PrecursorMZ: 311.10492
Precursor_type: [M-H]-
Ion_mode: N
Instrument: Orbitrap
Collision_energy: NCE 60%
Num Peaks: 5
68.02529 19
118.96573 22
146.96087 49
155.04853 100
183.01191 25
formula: C18H12N6
groups: benzene ring, pyridine, indole, pyrimidine
smiles: c1(-c2nc3nccc(-c4cccnc4)n3n2)c[nH]c2ccccc12
